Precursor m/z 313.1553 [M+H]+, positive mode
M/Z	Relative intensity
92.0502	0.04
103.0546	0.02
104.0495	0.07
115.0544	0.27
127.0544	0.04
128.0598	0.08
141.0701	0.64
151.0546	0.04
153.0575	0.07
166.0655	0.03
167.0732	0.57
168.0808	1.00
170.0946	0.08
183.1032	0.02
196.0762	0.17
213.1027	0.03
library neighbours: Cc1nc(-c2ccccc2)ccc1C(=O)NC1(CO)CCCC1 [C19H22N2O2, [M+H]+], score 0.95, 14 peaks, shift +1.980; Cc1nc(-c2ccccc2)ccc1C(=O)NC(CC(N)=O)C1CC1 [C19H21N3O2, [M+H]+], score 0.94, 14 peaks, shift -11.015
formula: C18H20N2O3
fragments: 196.0762 C13H10NO+, 168.0808 C12H10N+, 167.0732 C12H9N+
smiles: Cc1nc(-c2ccccc2)ccc1C(=O)NC1(CO)CCOC1
instrument: Bruker timsTOF Pro 2
collision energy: 60 eV
ccs: 181.2
